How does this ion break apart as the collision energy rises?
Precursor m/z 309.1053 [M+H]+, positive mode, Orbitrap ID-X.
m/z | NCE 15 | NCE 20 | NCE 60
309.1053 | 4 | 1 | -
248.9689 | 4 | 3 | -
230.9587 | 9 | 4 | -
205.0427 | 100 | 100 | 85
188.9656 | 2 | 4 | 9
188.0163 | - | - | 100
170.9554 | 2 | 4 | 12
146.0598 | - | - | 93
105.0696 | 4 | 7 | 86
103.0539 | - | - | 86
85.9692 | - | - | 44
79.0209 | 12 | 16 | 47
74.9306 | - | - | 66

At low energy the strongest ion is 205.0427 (C10H9N2OS+), but at high energy 188.0163 (C10H6NOS+) outgrows it.
Fragments: 205.0427 C10H9N2OS+; 188.0163 C10H6NOS+; 105.0696 C8H9+; 103.0539 C8H7+
Formula: C18H16N2OS
Smiles: CC(Sc1nc(=O)cc(-c2ccccc2)[nH]1)c1ccccc1
